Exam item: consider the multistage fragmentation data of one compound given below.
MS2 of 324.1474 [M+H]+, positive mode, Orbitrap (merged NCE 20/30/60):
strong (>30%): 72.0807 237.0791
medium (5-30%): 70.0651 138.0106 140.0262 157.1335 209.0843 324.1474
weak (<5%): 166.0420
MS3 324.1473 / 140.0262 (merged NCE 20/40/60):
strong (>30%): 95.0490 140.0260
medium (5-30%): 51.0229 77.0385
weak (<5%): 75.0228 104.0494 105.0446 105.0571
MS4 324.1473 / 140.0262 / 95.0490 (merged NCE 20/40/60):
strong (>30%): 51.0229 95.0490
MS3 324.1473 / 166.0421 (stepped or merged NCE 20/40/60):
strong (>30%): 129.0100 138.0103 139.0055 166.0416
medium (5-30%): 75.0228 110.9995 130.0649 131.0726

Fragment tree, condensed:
C16H23ClN3O2+, minus C9H16N2O2 gives C7H7ClN+
C16H23ClN3O2+, minus C7H14N2O2 gives C9H9ClN+
What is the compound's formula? C16H22ClN3O2. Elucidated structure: C(C)(C)NC(=O)CN(C)C1CCN(c2ccccc2Cl)C1=O.
